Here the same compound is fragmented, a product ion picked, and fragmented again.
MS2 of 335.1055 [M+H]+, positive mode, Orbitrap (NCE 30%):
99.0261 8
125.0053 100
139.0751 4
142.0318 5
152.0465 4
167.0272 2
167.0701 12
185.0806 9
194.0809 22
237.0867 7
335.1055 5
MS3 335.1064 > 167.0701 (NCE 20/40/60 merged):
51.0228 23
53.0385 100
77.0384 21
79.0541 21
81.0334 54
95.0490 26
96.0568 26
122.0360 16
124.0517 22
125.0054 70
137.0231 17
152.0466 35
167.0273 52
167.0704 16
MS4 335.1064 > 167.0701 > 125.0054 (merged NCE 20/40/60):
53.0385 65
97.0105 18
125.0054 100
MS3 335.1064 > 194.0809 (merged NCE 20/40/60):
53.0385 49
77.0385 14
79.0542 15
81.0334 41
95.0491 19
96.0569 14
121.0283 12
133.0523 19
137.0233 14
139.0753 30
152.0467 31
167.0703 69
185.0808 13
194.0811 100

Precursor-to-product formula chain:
C16H19N2O4S+ -(C7H8N2OS)-> C9H11O3+
C16H19N2O4S+ -(C6H7NOS)-> C10H12NO3+
1. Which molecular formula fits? C16H18N2O4S
2. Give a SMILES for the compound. COc1cc(C=NNC(=O)c2sccc2C)cc(OC)c1OC
